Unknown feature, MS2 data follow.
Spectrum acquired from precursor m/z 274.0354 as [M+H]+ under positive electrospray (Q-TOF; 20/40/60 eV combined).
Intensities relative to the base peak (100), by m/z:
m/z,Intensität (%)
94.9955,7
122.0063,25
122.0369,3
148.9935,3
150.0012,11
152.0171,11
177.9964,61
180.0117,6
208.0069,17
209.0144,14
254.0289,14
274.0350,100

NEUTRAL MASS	273.0271
PRECURSOR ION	C11H10F2NO3S+
FRAGMENTS	254.0289 C11H9FNO3S+, 209.0144 C9H7NO3S+, 208.0069 C9H6NO3S+, 150.0012 C7H4NOS+, 122.0063 C6H4NS+
NEUTRAL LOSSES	FH (hydrogen fluoride) to 254.0289
FORMULA	C11H9F2NO3S
RDBE	7
GROUPS	ester, methoxy, thioether, benzene ring
SMILES	COC(=O)c1ccc2nc(SCC(F)F)oc2c1
